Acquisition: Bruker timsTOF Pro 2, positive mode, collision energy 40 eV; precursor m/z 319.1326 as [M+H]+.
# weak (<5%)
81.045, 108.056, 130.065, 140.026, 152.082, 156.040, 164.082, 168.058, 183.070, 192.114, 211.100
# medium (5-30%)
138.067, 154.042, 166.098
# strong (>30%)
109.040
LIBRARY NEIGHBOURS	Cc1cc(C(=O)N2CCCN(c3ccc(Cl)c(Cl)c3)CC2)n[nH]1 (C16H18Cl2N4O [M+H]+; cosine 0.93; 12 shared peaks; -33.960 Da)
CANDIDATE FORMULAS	C16H19ClN4O (+1.8 ppm), C19H17F3O (+6.8 ppm), C19H15FN4 (-8.6 ppm); 55 CHNOPSFCl formulas within 10 ppm
FORMULA	C16H19ClN4O
SMILES	C1CCN(c2ccccc2Cl)CCN1C(=O)c1c[nH]c(C)n1
NAME	1-(2-chlorophenyl)-4-(2-methyl-1H-imidazole-4-carbonyl)-1,4-diazepane
